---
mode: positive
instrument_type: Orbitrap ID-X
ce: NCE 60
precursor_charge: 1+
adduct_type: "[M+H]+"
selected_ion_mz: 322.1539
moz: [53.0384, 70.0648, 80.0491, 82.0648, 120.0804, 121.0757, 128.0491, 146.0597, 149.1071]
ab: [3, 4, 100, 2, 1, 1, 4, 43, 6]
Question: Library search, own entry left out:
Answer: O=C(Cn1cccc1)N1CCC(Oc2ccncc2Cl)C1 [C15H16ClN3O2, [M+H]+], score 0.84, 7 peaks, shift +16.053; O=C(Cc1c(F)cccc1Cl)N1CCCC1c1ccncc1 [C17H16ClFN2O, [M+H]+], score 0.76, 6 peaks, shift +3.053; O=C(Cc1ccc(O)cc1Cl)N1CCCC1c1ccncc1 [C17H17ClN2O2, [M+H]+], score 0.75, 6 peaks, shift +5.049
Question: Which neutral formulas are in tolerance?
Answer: C12H16FN9O (+1.4 ppm), C19H19N3O2 (-3.4 ppm), C12H24F4NO2P (-4.5 ppm); 17 CHNOPSFCl formulas within 5 ppm
Question: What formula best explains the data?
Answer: C19H19N3O2
Question: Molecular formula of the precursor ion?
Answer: C19H20N3O2+
Question: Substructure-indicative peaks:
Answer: 70.0648 = pyrrolinium (proline/pyrrolidine immonium)
Question: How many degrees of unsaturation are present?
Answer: 12
Question: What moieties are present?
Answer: amide, benzene ring, pyridine, pyrrolidine
Question: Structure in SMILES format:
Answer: n1(CC(=O)N2CCC(Oc3ccc4ccccc4n3)C2)cccc1
